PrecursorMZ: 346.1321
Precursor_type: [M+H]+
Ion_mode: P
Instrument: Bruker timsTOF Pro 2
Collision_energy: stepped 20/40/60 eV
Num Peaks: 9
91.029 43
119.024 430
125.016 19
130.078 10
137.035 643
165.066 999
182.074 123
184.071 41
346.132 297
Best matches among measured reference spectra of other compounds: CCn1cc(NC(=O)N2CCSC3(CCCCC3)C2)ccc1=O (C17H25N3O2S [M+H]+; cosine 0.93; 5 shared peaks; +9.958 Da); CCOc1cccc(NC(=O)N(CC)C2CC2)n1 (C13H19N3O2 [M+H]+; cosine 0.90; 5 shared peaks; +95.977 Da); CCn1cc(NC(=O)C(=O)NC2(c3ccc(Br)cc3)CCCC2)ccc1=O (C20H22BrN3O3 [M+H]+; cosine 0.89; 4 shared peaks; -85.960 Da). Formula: C18H20ClN3O2. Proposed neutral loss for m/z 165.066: C10H12ClN. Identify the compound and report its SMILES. CCn1cc(NC(=O)N2CC(Cc3ccccc3Cl)C2)ccc1=O.
